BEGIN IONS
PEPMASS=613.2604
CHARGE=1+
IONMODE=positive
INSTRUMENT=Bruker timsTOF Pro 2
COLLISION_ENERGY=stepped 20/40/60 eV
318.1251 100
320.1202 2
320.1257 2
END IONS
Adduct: [2M+Na]+
Neutral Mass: 295.1354
Formula: C14H21N3O2S
